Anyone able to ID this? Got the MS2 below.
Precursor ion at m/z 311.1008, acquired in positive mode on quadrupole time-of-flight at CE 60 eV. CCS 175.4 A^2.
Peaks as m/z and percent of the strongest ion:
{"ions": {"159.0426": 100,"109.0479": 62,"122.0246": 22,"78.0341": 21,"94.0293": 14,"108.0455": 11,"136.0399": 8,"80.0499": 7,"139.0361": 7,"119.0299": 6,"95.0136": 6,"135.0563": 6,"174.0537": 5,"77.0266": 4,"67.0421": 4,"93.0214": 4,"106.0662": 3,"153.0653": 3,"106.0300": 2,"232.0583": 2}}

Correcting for [M+H]+, the parent compound comes out at 311.1008 - 1.0073 = 310.0935 Da.
Candidates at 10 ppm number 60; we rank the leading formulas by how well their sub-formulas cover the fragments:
C10H11FN8O3 -0.9 ppm, 100%
C12H14F4N2O3 -1.7 ppm, 100%
C15H13F3N2O2 +2.0 ppm, 100%
C11H15N6O3P -2.6 ppm, 100%
C8H16FN6O4P -6.3 ppm, 98%
Fragment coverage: C15H13F3N2O2 equals C10H11FN8O3. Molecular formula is C15H13F3N2O2 (+2.0 ppm, RDBE 9).
Fragment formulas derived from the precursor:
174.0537 C8H7F3N+, loss of C7H7NO2
159.0426 C8H6F3+, loss of C7H8N2O2
136.0399 C7H6NO2+, loss of C8H8F3N
122.0246 C6H4NO2+, loss of C9H10F3N
80.0499 C5H6N+, loss of C10H8F3NO2
78.0341 C5H4N+, loss of C10H10F3NO2
67.0421 C4H5N+, loss of C11H9F3NO2
The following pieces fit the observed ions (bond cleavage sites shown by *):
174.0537 *NCc1cccc(C(F)(F)F)c1
159.0426 *Cc1cccc(C(F)(F)F)c1
136.0399 *C(=O)c1ccc(OC)nc1
122.0246 *Oc1ccc(C(*)=O)cn1
Identified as COc1ccc(C(=O)NCc2cccc(C(F)(F)F)c2)cn1 (molecular formula C15H13F3N2O2).
